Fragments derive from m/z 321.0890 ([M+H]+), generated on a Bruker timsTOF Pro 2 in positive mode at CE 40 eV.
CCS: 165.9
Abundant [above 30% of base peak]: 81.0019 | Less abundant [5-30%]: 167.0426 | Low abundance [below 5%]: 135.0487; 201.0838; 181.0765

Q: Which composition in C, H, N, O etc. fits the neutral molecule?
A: C13H15F3N2O2S
Q: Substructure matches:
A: sulfone, aniline nitrogen, nitrile, benzene ring, trifluoromethyl
Q: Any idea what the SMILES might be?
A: CC(CCS(C)(=O)=O)Nc1ccc(C(F)(F)F)c(C#N)c1
